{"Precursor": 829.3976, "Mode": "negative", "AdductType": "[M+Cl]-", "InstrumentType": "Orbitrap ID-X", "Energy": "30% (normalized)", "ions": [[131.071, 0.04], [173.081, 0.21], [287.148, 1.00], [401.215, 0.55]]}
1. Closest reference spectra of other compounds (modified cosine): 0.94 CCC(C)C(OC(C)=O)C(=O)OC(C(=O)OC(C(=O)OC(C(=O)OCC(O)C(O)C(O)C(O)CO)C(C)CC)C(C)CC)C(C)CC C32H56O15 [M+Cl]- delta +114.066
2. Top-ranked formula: C38H66O17
3. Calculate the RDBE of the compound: 6
4. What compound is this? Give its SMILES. CC(CC)C(OC(=O)C(OC(=O)C(OC(=O)C(OC(=O)C(OC(C)=O)C(C)CC)C(C)CC)C(C)CC)C(C)CC)C(=O)OCC(O)C(O)C(O)C(O)CO
